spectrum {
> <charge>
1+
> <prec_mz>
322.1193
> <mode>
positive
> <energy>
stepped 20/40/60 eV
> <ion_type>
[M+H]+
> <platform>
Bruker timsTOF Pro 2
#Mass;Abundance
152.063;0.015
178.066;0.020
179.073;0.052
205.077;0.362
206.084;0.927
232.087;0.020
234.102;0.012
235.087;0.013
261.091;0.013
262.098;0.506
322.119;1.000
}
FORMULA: C18H15N3O3
RDBE: 13
SMILES: COC(=O)CNC(=O)c1cc(-c2ccncc2)nc2ccccc12
